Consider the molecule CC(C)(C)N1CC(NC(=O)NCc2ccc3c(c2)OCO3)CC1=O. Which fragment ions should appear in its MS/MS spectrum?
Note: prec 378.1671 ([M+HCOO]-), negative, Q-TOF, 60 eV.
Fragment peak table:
peaks = [(73.063, 4), (91.015, 9), (138.093, 100), (145.041, 56), (176.032, 72), (251.047, 4), (310.051, 4)]
